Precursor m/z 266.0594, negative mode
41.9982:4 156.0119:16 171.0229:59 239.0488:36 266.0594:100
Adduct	[M-H]-
Candidate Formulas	C14H9F4N (-1.6 ppm), C13H14ClNO3 (+1.7 ppm), C11H13N3O3S (-4.1 ppm); 14 CHNOPSFCl formulas within 5 ppm
Formula	C11H13N3O3S
Rdbe	7
Smiles	Cc1noc(NS(=O)(=O)c2ccc(N)cc2)c1C
Name	sulfisoxazole
Instrument	Orbitrap ID-X
Collision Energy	NCE 20%
